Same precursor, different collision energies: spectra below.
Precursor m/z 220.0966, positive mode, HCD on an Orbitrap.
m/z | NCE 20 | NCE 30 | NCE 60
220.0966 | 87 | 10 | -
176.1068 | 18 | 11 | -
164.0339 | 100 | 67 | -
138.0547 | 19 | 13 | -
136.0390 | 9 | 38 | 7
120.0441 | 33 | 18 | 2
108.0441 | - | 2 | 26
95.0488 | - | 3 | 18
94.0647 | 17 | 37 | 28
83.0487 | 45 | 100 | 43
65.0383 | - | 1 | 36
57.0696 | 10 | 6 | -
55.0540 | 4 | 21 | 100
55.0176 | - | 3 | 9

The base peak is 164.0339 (C8H6NO3+) when the collision energy is low and 55.0540 (C4H7+) when it is high.
{"adduct": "[M+H]+", "fragments": "176.1068 C11H14NO+, 164.0339 C8H6NO3+, 138.0547 C7H8NO2+, 136.0390 C7H6NO2+, 120.0441 C7H6NO+, 108.0441 C6H6NO+, 95.0488 C6H7O+, 94.0647 C6H8N+", "formula": "C12H13NO3", "smiles": "CC1CC1C(=O)Nc1ccc(C(=O)O)cc1"}
